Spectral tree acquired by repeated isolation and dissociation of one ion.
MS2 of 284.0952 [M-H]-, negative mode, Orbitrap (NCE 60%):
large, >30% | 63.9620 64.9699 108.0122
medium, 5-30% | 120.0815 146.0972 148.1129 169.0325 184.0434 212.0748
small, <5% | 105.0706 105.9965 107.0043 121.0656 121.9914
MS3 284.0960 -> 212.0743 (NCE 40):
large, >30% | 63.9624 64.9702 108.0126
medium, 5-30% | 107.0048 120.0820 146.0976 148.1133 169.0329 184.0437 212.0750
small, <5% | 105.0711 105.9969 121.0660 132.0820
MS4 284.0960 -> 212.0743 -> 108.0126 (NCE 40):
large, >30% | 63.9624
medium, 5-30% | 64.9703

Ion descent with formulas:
C13H18NO4S- -(C3H4O2)-> C10H14NO2S- -(C8H8)-> C2H6NO2S-
State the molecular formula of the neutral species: C13H19NO4S
Candidate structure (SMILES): CCN(CCC(=O)O)S(=O)(=O)c1ccc(C)c(C)c1
